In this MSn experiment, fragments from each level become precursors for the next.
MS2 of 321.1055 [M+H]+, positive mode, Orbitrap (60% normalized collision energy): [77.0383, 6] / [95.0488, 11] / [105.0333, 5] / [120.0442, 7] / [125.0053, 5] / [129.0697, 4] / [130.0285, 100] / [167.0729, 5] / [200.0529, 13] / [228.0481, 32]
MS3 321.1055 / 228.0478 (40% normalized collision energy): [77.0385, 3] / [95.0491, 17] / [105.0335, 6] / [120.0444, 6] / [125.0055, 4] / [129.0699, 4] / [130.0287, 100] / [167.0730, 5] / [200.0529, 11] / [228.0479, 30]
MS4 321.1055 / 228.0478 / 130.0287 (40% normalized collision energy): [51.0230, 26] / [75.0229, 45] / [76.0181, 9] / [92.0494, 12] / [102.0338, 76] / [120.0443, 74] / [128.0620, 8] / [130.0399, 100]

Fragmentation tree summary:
C19H17N2OS+, minus C6H7N gives C13H10NOS+, minus C5H6S gives C8H4NO+
FORMULA	C19H16N2OS
SMILES	Cc1ccc(C2Nc3ccccc3C(=O)N2c2ccccc2)s1
